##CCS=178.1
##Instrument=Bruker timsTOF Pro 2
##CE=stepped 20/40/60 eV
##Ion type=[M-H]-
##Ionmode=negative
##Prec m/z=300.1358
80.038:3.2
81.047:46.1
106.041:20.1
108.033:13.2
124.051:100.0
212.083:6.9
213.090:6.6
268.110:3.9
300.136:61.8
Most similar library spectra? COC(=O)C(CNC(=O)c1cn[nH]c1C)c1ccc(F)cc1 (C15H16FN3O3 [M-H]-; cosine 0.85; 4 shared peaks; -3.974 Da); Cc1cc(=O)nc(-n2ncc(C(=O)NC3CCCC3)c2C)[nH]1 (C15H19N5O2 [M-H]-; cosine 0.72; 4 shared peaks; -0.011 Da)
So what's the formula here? C16H19N3O3
Determine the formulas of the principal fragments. 124.051 C5H6N3O-, 106.041 C5H4N3-, 81.047 C4H5N2-
Top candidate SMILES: COC(=O)C(C)C(NC(=O)c1cn[nH]c1C)c1ccccc1
Library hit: methyl 2-methyl-3-[(5-methyl-1H-pyrazol-4-yl)formamido]-3-phenylpropanoate
